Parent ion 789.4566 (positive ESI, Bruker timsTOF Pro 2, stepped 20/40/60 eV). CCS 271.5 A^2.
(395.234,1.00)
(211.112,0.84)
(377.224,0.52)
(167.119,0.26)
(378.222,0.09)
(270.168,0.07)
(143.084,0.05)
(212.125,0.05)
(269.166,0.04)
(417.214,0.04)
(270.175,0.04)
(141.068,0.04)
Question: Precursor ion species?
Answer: [2M+H]+
Question: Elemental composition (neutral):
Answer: C24H30N2O3
Question: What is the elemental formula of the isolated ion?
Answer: C48H61N4O6+
Question: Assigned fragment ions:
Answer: 395.234 C24H31N2O3+; 377.224 C24H29N2O2+; 211.112 C15H15O+
Question: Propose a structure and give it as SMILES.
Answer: COc1ccc(C(Cc2ccccc2)NC(=O)N2CCC(O)(C3CC3)CC2)cc1
Question: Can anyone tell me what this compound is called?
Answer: 4-cyclopropyl-4-hydroxy-N-[1-(4-methoxyphenyl)-2-phenylethyl]piperidine-1-carboxamide
